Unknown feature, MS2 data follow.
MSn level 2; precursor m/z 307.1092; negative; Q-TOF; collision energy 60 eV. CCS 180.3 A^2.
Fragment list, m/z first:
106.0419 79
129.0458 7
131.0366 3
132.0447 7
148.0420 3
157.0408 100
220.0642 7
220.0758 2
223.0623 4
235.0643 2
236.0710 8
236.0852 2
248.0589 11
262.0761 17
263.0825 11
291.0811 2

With [M-H]- as the ion type, we get M = 307.1092 + 1.0073 = 308.1165.
45 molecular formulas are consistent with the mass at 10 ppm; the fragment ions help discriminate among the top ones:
C11H16N8OS -1.0 ppm, 97%
C18H16N2O3 +1.2 ppm, 99%
C11H13FN8O2 +6.3 ppm, 99%
Equal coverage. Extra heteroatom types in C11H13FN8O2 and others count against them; C18H16N2O3 stands (+1.2 ppm, RDBE 12).
So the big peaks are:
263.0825 C16H11N2O2-, loss of C2H4O
262.0761 C16H10N2O2-, loss of C2H5O
248.0589 C15H8N2O2-, loss of C3H7O
157.0408 C9H5N2O-, loss of C9H10O2
132.0447 C8H6NO-, loss of C10H9NO2
129.0458 C8H5N2-, loss of C10H10O3
106.0419 C7H6O-, loss of C11H9N2O2
Formula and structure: C18H16N2O3; COc1cc(C(=O)Nc2ccc(-c3cnco3)cc2)ccc1C
